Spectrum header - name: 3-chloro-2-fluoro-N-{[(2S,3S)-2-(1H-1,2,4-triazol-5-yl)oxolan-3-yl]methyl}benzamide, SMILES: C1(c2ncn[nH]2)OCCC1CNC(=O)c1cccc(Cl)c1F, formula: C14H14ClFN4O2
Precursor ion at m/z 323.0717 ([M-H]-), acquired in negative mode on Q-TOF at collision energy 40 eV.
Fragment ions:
96.022 6
108.057 80
120.056 6 C6H6N3-
128.991 100 C6H3ClF-
138.067 5 C6H8N3O-
149.044 2
193.072 9 C8H9N4O2-
